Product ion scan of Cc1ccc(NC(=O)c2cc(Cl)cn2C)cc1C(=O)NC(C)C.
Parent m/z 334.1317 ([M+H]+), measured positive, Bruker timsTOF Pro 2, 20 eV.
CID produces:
116.0266	279	C5H7ClN+
142.0061	30	C6H5ClNO+
219.1138	196
249.0795	42	C13H14ClN2O+
275.0589	999	C14H12ClN2O2+
334.1324	279	C17H21ClN3O2+
